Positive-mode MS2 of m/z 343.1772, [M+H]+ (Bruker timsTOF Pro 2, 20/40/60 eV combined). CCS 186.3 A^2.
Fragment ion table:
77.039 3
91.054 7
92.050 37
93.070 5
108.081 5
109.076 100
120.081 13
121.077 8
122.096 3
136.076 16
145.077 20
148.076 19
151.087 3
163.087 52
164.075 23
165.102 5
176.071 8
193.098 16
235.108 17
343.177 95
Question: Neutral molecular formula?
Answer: C18H22N4O3
Question: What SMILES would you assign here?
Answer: Cc1cccc(NC(=O)CCNC(=O)c2noc3c2CCCCC3)n1
